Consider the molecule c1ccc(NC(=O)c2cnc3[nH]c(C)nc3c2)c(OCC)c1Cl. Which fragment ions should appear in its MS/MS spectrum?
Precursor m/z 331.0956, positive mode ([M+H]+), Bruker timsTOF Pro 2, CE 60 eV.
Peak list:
faint [0-5%]: 106.0530
moderate [5-30%]: 92.0375 132.0560 [C7H6N3+] 285.0538 [C14H10ClN4O+]
intense [30-100%]: 133.0638
